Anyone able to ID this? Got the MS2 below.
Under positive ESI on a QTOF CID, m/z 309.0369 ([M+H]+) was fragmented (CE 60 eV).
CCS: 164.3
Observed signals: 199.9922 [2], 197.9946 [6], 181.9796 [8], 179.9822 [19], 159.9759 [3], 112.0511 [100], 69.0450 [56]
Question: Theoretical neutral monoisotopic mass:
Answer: 308.0288
Question: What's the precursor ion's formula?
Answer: C10H9ClF3N4O2+
Question: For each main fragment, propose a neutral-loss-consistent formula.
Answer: 197.9946 C6H4ClF3NO+; 179.9822 C6H2ClF3N+; 159.9759 C6HClF2N+; 112.0511 C4H6N3O+
Question: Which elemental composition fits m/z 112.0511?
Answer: C4H6N3O+
Question: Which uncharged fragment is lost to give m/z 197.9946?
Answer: C4H5N3O
Question: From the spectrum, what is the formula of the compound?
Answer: C10H8ClF3N4O2
Question: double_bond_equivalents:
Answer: 7
Question: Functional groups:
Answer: pyridine, trifluoromethyl, aryl chloride
Question: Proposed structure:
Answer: Cn1nc(Cn2cc(C(F)(F)F)cc(Cl)c2=O)[nH]c1=O
